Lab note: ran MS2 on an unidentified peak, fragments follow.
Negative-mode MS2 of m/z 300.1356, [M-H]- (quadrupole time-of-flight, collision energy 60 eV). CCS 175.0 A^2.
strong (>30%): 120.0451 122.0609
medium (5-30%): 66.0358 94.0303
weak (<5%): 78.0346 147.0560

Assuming [M-H]-, subtracting the adduct gives 300.1356 + 1.0073 = 301.1429 Da for the neutral.
Formula: C16H19N3O3, +0.8 ppm, RDBE 9 (one of 31 candidates at 10 ppm).
Fragment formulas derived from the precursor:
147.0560 C8H7N2O-, loss of C8H11NO2
122.0609 C7H8NO-, loss of C9H10N2O2
120.0451 C7H6NO-, loss of C9H12N2O2
94.0303 C5H4NO-, loss of C11H14N2O2
78.0346 C5H4N-, loss of C11H14N2O3
66.0358 C4H4N-, loss of C12H14N2O3
Record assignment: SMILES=Cc1cc(C)c(C(=O)NCc2noc3c2CCCC3)c(=O)[nH]1; formula=C16H19N3O3
